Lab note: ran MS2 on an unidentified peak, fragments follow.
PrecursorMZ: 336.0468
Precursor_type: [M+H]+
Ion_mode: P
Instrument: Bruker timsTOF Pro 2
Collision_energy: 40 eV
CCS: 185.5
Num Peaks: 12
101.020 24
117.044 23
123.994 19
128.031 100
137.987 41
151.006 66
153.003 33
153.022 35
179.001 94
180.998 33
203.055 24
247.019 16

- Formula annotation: C14H8ClF2N5O
- Suggested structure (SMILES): O=C(Nc1ccc(F)cc1F)c1ccc(-n2cnnn2)cc1Cl
- Chemical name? 2-chloro-N-(2,4-difluorophenyl)-4-(1H-1,2,3,4-tetrazol-1-yl)benzamide
